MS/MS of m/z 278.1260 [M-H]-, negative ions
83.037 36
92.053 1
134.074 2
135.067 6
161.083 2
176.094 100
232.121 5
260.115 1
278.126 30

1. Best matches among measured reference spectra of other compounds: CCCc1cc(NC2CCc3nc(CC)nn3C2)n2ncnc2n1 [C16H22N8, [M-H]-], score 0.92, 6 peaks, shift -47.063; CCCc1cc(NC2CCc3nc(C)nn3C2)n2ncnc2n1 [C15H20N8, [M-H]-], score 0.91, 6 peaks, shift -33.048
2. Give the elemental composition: C12H17N5O3
3. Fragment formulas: 232.121 C11H14N5O-, 176.094 C8H10N5-, 135.067 C6H7N4-
4. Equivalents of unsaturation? 7
5. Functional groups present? carboxylic acid; alcohol; pyrimidine
6. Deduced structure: CCCc1cc(NCC(C)(O)C(=O)O)n2ncnc2n1
7. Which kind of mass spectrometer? Bruker timsTOF Pro 2
8. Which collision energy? 20/40/60 eV combined
9. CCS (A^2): 170.1
